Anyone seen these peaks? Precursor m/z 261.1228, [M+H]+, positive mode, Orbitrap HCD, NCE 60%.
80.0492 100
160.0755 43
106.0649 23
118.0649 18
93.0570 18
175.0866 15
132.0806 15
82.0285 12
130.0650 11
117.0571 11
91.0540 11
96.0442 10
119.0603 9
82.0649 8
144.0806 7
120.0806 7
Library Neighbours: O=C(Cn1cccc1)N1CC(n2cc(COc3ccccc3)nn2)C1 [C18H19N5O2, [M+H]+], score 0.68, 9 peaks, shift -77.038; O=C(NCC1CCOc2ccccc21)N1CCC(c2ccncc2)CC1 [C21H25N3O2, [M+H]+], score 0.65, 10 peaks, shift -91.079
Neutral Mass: 260.1161
Candidate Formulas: C10H20F3O2P (+0.9 ppm), C14H16N2O3 (-2.2 ppm), C7H13FN8O2 (+3.7 ppm); 11 CHNOPSFCl formulas within 5 ppm
Formula: C14H16N2O3
Precursor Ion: C14H17N2O3+
Name: rac-(2R,3R)-1-cyclopropyl-6-oxo-2-(pyridin-4-yl)piperidine-3-carboxylic acid
Smiles: O=C(O)C1CCC(=O)N(C2CC2)C1c1ccncc1
